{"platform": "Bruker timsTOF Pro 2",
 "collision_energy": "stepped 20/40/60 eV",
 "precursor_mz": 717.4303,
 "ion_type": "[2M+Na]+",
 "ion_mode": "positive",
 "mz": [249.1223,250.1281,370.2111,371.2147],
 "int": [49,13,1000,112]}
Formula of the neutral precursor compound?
C19H29N3O3
What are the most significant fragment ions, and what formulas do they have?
370.2111 C19H29N3NaO3+
Which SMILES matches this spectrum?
CC1CN(C(=O)CCNC(=O)N(C)Cc2ccccc2)CC(C)(C)O1
Which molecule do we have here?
1-benzyl-1-methyl-3-[3-oxo-3-(2,2,6-trimethylmorpholin-4-yl)propyl]urea
